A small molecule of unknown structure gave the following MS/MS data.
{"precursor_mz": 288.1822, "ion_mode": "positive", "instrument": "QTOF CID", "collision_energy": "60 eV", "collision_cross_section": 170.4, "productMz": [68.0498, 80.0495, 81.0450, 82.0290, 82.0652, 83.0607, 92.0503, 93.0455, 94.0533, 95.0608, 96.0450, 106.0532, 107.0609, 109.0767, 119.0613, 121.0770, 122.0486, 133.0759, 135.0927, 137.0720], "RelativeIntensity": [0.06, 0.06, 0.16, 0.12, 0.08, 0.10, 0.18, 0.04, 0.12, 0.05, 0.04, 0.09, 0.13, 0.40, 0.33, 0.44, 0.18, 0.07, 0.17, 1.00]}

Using [M+H]+, the arithmetic 288.1822 - 1.0073 gives 287.1749 Da for M.
Against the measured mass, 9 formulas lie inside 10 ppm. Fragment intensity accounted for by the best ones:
C15H21N5O +1.1 ppm, 98%
C12H22FN5O2 -2.9 ppm, 89%
C13H26N3O2P -4.7 ppm, 89%
Scoring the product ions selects C15H21N5O (mass error +1.1 ppm, RDBE 8).
Identify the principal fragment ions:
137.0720 C7H9N2O+, loss of C8H13N3
135.0927 C8H11N2+, loss of C7H11N3O
121.0770 C7H9N2+, loss of C8H13N3O
119.0613 C7H7N2+, loss of C8H15N3O
109.0767 C6H9N2+, loss of C9H13N3O
107.0609 C6H7N2+, loss of C9H15N3O
92.0503 C6H6N+, loss of C9H16N4O
82.0290 C4H4NO+, loss of C11H18N4
81.0450 C4H5N2+, loss of C11H17N3O
Observed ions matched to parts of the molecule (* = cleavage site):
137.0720 *C(=O)c1cn(C)nc1CC
135.0927 *CC1CCn2ccnc2C1
121.0770 *C1CCn2ccnc2C1
119.0613 *C1CCn2ccnc2C1
Matched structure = 3-ethyl-N-({5H,6H,7H,8H-imidazo[1,2-a]pyridin-7-yl}methyl)-1-methyl-1H-pyrazole-4-carboxamide, C15H21N5O, CCc1nn(C)cc1C(=O)NCC1CCn2ccnc2C1
